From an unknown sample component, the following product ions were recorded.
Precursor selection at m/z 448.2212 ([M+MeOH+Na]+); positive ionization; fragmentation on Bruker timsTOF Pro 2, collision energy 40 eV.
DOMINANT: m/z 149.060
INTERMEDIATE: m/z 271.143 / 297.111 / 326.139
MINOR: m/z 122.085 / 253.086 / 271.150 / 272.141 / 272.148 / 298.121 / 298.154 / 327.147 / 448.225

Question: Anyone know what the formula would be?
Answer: C23H27N3O3
Question: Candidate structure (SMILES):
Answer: CCOc1cc(CN2CCCC2c2nc3ccccc3[nH]2)ccc1OC(=O)CC
